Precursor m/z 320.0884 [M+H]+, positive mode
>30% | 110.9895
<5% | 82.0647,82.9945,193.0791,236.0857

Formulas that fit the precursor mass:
C15H17N3OS2 (-0.6 ppm), C12H18FN3O2S2 (-4.1 ppm), C8H14FN9S2 (+4.3 ppm); 33 CHNOPSFCl formulas within 5 ppm
What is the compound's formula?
C15H17N3OS2
Which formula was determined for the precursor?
C15H18N3OS2+
Product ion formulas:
110.9895 C5H3OS+
Rings/DBs:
9
SMILES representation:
O=C(c1cccs1)N1CCC(c2nnc(C3CC3)s2)CC1
Instrument:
Orbitrap ID-X
Energy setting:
60% (normalized)
